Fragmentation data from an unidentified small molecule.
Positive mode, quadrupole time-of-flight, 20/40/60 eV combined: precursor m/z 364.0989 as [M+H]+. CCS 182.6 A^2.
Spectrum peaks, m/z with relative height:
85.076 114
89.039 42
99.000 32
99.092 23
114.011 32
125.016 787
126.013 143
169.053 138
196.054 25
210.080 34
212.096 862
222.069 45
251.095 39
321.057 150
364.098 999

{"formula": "C18H19Cl2N3O", "smiles": "O=C(Cc1ccccc1Cl)N1CCN(Cc2ccncc2Cl)CC1"}
